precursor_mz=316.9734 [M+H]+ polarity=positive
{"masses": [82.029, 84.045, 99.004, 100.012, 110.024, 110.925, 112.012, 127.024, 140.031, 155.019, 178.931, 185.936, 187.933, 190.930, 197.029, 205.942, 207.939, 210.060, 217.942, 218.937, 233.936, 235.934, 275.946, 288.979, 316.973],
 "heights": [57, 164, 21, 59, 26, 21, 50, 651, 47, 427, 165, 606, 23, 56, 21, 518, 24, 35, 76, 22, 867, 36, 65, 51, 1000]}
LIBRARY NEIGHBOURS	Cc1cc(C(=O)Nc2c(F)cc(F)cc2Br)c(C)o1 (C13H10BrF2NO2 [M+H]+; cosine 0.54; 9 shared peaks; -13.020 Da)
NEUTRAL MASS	315.9659
FORMULA	C11H7BrF2N2O2
FRAGMENTS	233.936 C7H3BrF2NO+; 217.942 C7H3BrF2N+; 205.942 C6H3BrF2N+; 190.930 C6H2BrF2+; 155.019 C7H3F2NO+; 127.024 C6H3F2N+; 84.045 C4H6NO+; 82.029 C4H4NO+
SMILES	Cc1cc(C(=O)Nc2cc(F)cc(F)c2Br)on1
INSTRUMENT	Bruker timsTOF Pro 2
COLLISION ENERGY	stepped 20/40/60 eV
CCS	162.4
